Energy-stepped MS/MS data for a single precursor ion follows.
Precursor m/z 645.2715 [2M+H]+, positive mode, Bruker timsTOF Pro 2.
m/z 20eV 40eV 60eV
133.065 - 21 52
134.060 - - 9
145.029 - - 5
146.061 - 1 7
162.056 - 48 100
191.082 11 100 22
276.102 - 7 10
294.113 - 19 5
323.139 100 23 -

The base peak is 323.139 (C19H19N2O3+) when the collision energy is low and 162.056 (C9H8NO2+) when it is high.
Fragments: 323.139 C19H19N2O3+; 294.113 C18H16NO3+; 276.102 C18H14NO2+; 191.082 C10H11N2O2+; 162.056 C9H8NO2+; 133.065 C9H9O+
Formula: C19H18N2O3
Smiles: O=C1NCC(C(=O)NC2c3ccccc3CC2O)c2ccccc21
